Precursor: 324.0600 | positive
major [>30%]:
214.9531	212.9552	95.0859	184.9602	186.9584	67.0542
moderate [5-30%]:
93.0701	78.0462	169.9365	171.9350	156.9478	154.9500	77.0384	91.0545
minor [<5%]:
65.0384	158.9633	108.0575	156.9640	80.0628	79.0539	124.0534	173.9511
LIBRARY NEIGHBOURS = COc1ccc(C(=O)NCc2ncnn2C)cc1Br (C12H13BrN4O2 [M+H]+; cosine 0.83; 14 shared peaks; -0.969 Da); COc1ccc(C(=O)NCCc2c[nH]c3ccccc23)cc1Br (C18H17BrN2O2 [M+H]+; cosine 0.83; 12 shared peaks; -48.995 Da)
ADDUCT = [M+H]+
FORMULA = C15H18BrNO2
PRECURSOR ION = C15H19BrNO2+
FRAGMENTS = 212.9552 C8H6BrO2+, 184.9602 C7H6BrO+, 169.9365 C6H3BrO+, 154.9500 C6H4Br+, 95.0859 C7H11+, 93.0701 C7H9+, 78.0462 C6H6+, 67.0542 C5H7+
SMILES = COc1ccc(Br)c(C(=O)NC(C2CC2)C2CC2)c1
INSTRUMENT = Bruker timsTOF Pro 2
COLLISION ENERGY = 40 eV
CCS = 163.6
